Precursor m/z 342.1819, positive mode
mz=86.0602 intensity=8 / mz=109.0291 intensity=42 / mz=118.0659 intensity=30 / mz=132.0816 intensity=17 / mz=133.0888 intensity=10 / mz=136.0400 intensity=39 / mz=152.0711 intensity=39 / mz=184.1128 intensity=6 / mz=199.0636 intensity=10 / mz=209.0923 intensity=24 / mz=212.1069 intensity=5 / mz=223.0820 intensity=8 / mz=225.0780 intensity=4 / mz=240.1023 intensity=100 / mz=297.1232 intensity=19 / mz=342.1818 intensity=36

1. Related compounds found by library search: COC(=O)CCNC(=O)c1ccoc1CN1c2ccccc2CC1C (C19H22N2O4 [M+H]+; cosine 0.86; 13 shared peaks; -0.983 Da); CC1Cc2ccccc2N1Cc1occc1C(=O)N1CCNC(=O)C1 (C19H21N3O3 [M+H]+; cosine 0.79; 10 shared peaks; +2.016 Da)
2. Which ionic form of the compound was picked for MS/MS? [M+H]+
3. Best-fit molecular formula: C19H23N3O3
4. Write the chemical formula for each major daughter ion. 240.1023 C15H14NO2+, 152.0711 C8H10NO2+, 136.0400 C7H6NO2+, 118.0659 C8H8N+, 109.0291 C6H5O2+
5. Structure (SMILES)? CCNC(=O)CNC(=O)c1ccoc1CN1c2ccccc2CC1C
6. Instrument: Bruker timsTOF Pro 2
7. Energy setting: 20/40/60 eV combined
8. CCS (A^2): 184.1
